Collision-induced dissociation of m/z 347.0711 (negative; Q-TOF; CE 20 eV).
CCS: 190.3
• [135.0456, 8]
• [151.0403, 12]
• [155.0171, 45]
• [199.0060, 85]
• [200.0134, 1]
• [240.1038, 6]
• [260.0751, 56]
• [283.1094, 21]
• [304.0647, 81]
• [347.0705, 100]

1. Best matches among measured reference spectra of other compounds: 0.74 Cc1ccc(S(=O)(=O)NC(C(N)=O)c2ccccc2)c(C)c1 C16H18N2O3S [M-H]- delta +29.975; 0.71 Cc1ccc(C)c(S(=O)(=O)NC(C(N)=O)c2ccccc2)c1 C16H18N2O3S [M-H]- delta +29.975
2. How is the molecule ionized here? [M-H]-
3. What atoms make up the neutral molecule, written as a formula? C16H16N2O5S
4. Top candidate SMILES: c1cccc(C(NS(=O)(=O)c2ccc(C(=O)O)cc2C)C(N)=O)c1
